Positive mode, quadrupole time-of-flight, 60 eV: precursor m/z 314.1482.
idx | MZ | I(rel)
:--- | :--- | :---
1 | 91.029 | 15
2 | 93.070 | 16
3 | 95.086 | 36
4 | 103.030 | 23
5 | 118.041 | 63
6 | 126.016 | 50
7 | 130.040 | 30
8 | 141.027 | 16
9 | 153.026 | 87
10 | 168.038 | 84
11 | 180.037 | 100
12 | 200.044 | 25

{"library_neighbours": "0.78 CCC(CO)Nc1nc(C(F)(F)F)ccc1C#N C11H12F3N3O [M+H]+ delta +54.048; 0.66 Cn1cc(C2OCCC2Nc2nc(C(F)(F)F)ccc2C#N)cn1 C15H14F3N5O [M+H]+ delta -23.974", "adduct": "[M+H]+", "formula": "C15H18F3N3O", "fragments": "153.026 C7H3F2N2+, 130.040 C7H4N3+, 95.086 C7H11+", "name": "2-[(2-methoxycycloheptyl)amino]-6-(trifluoromethyl)pyridine-3-carbonitrile", "smiles": "COC1CCCCCC1Nc1nc(C(F)(F)F)ccc1C#N"}
